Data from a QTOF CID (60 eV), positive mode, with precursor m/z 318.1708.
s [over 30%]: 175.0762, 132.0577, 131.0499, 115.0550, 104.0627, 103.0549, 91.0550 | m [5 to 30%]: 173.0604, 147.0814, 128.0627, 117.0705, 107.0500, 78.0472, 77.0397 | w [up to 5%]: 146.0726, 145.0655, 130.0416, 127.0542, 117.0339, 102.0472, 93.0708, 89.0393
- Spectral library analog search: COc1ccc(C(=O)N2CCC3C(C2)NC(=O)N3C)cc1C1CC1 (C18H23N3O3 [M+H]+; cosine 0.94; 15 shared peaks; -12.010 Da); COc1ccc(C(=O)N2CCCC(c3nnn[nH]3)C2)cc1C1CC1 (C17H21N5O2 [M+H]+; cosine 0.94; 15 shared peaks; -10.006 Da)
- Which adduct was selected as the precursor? [M+H]+
- Which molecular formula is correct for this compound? C18H23NO4
- Diagnostic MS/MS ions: 91.0550 = benzyl/tropylium, 77.0397 = phenyl
- Give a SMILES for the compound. CCOC(=O)C1CCCN1C(=O)c1ccc(OC)c(C2CC2)c1
